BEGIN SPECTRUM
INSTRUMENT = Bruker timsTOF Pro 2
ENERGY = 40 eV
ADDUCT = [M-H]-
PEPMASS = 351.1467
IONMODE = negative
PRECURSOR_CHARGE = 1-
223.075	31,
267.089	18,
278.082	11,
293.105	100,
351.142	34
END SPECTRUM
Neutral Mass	352.1535
Formula	C19H20N4O3
Groups	amide, alcohol, benzene ring, pyridine, imidazole
Smiles	Cn1c(=O)[nH]c2ncc(-c3cccc(C(=O)NC4CC(C)(O)C4)c3)cc21
Name	3-{1-methyl-2-oxo-1H,2H,3H-imidazo[4,5-b]pyridin-6-yl}-N-[(1r,3s)-3-hydroxy-3-methylcyclobutyl]benzamide
